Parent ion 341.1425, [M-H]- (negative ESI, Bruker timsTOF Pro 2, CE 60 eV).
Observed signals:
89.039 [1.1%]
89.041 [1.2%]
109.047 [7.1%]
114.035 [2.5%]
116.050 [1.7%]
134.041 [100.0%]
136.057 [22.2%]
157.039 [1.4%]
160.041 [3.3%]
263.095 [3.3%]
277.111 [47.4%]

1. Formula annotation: C18H19FN4O2
2. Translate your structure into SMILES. CC(C)(C)c1ncc(NC(=O)C(=O)N2CCc3cccc(F)c32)cn1
3. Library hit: N-(2-tert-butylpyrimidin-5-yl)-2-(7-fluoro-2,3-dihydro-1H-indol-1-yl)-2-oxoacetamide
